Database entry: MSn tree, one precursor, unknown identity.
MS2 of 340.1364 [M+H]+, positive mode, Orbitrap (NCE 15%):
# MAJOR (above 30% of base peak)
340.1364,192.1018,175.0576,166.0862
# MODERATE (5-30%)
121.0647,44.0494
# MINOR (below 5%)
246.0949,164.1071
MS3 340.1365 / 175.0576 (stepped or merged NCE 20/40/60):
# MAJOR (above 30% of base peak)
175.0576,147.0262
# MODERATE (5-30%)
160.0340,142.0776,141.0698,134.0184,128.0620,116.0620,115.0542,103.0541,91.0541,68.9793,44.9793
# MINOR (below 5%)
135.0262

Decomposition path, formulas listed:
C20H22NO2S+, minus C9H11NO2 gives C11H11S+
Formula	C20H21NO2S
Smiles	CC(Cc1csc2ccccc12)NC(=O)C(C)Oc1ccccc1
